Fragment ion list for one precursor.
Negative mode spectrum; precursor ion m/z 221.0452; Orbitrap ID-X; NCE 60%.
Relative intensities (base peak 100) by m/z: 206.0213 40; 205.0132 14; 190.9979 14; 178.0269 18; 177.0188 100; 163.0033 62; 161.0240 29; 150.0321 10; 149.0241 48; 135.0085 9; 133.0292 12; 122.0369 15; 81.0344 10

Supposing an [M-H]- ion, M works out to 221.0452 + 1.0073 = 222.0525 Da.
Mass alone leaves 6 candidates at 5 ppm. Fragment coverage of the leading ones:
C9H12F2O2S -0.6 ppm, 97%
C11H10O5 -1.6 ppm, 100%
C7H6F4N4 -1.7 ppm, 14%
C6H11ClN4O3 +2.3 ppm, 96%
C12H11FOS +4.6 ppm, 3%
Fragment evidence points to C11H10O5; deviation -1.6 ppm, 7 rings plus double bonds.
Diagnostic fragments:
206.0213 C10H6O5-, loss of a methyl radical (CH3)
177.0188 C9H5O4-, loss of C2H4O
163.0033 C8H3O4-, loss of C3H6O
161.0240 C9H5O3-, loss of C2H4O2
149.0241 C8H5O3-, loss of C3H4O2
Biosynthetic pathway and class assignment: Shikimates and Phenylpropanoids / Coumarins
Name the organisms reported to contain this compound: Streptomyces mobaraensis
The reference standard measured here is Reticulol, C11H10O5, Oc1cc2cc(C)oc(=O)c2c(O)c1OC.
